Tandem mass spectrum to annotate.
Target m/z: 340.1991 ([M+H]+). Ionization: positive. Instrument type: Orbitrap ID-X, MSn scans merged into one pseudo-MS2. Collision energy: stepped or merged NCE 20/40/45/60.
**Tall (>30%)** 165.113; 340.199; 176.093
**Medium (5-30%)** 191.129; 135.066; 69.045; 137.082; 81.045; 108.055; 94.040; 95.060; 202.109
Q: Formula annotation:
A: C16H21N9
Q: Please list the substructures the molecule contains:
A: piperazine, pyrimidine
Q: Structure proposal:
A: CCNc1ccnc(N2CCN(c3nccn4c(C)nnc34)CC2)n1
Q: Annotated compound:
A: N-ethyl-2-(4-{3-methyl-[1,2,4]triazolo[4,3-a]pyrazin-8-yl}piperazin-1-yl)pyrimidin-4-amine
